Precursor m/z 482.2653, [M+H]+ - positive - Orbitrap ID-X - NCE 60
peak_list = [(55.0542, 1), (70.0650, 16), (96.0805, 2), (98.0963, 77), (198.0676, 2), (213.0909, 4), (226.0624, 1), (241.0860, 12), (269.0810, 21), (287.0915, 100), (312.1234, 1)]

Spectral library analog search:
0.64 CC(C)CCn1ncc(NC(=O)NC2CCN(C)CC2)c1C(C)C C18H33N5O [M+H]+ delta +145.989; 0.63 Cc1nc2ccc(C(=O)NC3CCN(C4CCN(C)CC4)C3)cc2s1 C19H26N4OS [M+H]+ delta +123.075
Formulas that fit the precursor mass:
C21H40ClF4NO4 (-0.4 ppm), C27H35N3O5 (+0.7 ppm), C28H31N7O (-2.0 ppm), C15H38F3N9OS2 (-2.6 ppm); 66 CHNOPSFCl formulas within 5 ppm
MolecularFormula:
C27H35N3O5
For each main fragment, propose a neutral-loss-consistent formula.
269.0810 C16H13O4+, 241.0860 C15H13O3+, 213.0909 C14H13O2+, 98.0963 C6H12N+, 70.0650 C4H8N+
Structural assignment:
O(C)c1cc(OC)cc(-c2cc3c(c(C(=O)NC4CCCN(C)C4)c2)OCCN(C(=O)CC)C3)c1
